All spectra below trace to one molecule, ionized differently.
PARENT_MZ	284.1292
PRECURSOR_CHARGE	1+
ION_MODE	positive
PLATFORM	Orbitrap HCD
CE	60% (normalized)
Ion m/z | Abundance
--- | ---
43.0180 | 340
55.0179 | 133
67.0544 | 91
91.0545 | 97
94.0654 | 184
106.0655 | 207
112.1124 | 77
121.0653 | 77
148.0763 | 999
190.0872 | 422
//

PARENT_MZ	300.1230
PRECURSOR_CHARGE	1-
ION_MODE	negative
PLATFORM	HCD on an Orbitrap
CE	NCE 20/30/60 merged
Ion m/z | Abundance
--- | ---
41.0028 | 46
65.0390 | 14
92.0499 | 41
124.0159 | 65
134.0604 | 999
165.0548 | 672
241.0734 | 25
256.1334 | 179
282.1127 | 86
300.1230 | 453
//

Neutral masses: 301.1325 from 284.1292 as [M+H-H2O]+, 301.1303 from 300.1230 as [M-H]-.
Formula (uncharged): C17H19NO4. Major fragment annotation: from the [M-H]- precursor, 282.1127 C17H16NO3-, 256.1334 C16H18NO2-, 165.0548 C9H9O3-, 134.0604 C8H8NO-, 41.0028 C2HO-. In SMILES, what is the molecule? CC(=O)c1cccc(NC(=O)C2C3CCC(C3)C2C(=O)O)c1.
